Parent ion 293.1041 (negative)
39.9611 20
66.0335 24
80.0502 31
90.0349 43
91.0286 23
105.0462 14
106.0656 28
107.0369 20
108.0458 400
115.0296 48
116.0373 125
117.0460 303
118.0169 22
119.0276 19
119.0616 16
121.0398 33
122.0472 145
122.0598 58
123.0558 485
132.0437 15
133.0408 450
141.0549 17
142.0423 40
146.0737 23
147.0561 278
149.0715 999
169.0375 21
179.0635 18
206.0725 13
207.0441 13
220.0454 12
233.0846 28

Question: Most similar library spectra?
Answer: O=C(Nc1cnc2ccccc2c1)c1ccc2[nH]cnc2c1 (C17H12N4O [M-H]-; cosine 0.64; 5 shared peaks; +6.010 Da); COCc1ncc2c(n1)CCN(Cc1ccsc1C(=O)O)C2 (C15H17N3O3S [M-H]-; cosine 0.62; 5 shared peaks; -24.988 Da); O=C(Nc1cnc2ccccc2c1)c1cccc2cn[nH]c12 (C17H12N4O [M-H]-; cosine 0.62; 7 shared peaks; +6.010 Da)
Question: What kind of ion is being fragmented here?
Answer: [M-H]-
Question: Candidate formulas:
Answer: C16H14N4O2 (-1.0 ppm), C10H20Cl2N6 (-4.3 ppm), C14H19N2O3P (-6.6 ppm), C16H19FO2S (+8.2 ppm); 34 CHNOPSFCl formulas within 10 ppm
Question: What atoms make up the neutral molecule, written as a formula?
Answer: C16H14N4O2
Question: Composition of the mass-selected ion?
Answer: C16H13N4O2-
Question: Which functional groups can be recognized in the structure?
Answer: amide, benzene ring, pyridine, pyrazole
Question: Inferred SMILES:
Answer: C1CN(C(=O)c2cccc3cn[nH]c23)c2ccc(C)nc2O1
Question: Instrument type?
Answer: Bruker timsTOF Pro 2
Question: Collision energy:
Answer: 60 eV
Question: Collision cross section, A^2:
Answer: 167.9
